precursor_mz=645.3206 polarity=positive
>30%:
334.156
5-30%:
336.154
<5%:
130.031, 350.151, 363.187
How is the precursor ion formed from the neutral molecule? [2M+Na]+. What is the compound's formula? C15H25N3O2S. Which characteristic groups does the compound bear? methoxy; urea; piperidine; thiazole. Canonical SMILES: O(C)C1CN(C(=O)NCCc2ncc(CC)s2)CCC1C. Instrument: Bruker timsTOF Pro 2. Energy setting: 20/40/60 eV combined. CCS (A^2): 252.0.
